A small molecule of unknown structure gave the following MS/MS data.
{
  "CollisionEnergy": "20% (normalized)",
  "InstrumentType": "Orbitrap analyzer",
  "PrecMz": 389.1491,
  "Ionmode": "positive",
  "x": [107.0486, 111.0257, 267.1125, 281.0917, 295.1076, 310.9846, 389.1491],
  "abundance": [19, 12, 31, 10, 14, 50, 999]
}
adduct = [M+H]+
neutral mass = 388.1423
formula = C23H20N2O4
groups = amide, methoxy, benzene ring
smiles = C(Oc1ccccc1)C(=O)Nc1cccc(-c2nc3cc(OC)ccc3o2)c1C
